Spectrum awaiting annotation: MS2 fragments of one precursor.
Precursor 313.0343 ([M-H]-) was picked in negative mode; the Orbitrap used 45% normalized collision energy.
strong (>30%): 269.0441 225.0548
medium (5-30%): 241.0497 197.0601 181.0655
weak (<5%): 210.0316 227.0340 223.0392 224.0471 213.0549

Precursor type [M-H]-; M(neutral) = 313.0343 + 1.0073 = 314.0416 Da.
Even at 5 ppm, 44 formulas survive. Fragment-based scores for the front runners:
C14H12F2O4S -2.7 ppm, 99%
C8H11F5O7 -2.9 ppm, 93%
C16H10O7 -3.4 ppm, 100%
C6H14ClF3N4O3S -3.7 ppm, 99%
Looks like C16H10O7 is the answer: fragments fit, -3.4 ppm, RDBE 12.
Assigned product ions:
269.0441 C15H9O5-, loss of carbon dioxide (CO2)
241.0497 C14H9O4-, loss of C2O3
225.0548 C14H9O3-, loss of C2O4
210.0316 C13H6O3-, loss of C3H3O4
197.0601 C13H9O2-, loss of C3O5
Parts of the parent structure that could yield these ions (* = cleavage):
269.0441 *c1c(C)cc2c(c1O)C(=O)c1c(O)cc(O)cc1C2=O
Compound: Endocrocin. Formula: C16H10O7. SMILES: Cc1cc2c(c(O)c1C(=O)O)C(=O)c1c(O)cc(O)cc1C2=O.
